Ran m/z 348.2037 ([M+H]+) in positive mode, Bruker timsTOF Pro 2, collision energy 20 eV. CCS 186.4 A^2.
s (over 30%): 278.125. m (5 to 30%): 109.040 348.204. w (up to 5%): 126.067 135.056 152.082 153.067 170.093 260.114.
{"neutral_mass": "347.1957", "fragments": "278.125 C12H16N5O3+, 153.067 C7H9N2O2+, 109.040 C5H5N2O+", "formula": "C17H25N5O3", "groups": "amide, pyrazole", "smiles": "C1(NC(=O)c2cc(C)nn2C(CC)CC)COCC1Oc1cn[nH]c1", "name": "3-methyl-1-(pentan-3-yl)-N-[(3S,4S)-4-(1H-pyrazol-4-yloxy)oxolan-3-yl]-1H-pyrazole-5-carboxamide"}
